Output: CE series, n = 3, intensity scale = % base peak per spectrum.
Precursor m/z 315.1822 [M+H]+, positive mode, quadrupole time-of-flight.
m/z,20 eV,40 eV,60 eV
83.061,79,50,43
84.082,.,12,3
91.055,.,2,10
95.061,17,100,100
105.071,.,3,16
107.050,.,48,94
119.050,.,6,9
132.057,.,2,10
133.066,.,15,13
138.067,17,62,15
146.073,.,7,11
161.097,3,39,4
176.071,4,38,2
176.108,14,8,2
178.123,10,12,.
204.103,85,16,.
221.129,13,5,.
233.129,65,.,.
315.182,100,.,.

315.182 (C17H23N4O2+) dominates at low energy and 95.061 (C5H7N2+) at high energy.
{"fragments": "233.129 C13H17N2O2+, 221.129 C12H17N2O2+, 204.103 C12H14NO2+, 178.123 C11H16NO+, 176.108 C11H14NO+, 176.071 C10H10NO2+, 161.097 C11H13O+, 138.067 C6H8N3O+", "formula": "C17H22N4O2", "smiles": "Cc1n[nH]cc1CNC(=O)N1CCC(c2ccc(O)cc2)CC1", "name": "4-(4-hydroxyphenyl)-N-[(3-methyl-1H-pyrazol-4-yl)methyl]piperidine-1-carboxamide"}
